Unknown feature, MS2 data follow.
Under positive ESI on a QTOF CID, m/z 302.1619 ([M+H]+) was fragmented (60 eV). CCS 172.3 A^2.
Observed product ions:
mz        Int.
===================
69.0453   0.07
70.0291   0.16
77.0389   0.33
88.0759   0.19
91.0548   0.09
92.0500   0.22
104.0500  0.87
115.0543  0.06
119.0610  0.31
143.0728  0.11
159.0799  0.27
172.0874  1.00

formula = C15H19N5O2
smiles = O=C(NCCc1nc(-c2ccccc2)n[nH]1)N1CCOCC1
